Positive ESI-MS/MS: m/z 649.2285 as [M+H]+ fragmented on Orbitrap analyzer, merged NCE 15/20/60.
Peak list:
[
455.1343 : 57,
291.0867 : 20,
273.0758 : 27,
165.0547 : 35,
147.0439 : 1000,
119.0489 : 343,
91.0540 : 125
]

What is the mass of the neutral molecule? 648.2207. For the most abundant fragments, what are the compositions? 147.0439 C9H7O2+; 119.0489 C8H7O+; 91.0540 C7H7+. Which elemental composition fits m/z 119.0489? C8H7O+. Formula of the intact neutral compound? C35H36O12. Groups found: ester, phenol, alcohol, benzene ring. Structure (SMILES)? CC1CC(OC2OC(COC(=O)C=Cc3ccc(O)cc3)C(OC(=O)C=Cc3ccc(O)cc3)C(O)C2O)Cc2cc(O)cc(O)c21. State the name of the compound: feroxin B.
